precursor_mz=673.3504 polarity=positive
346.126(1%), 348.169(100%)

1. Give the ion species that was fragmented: [2M+Na]+
2. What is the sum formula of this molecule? C19H23N3O2
3. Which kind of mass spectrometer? Bruker timsTOF Pro 2
4. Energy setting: 40 eV
5. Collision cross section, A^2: 241.5
